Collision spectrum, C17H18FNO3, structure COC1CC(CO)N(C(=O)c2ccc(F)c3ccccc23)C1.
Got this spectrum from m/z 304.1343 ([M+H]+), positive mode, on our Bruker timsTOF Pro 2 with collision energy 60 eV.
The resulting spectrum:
m_z:99.023, h:3
m_z:125.039, h:22
m_z:145.045, h:100
m_z:173.045, h:11
CCS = 168.0
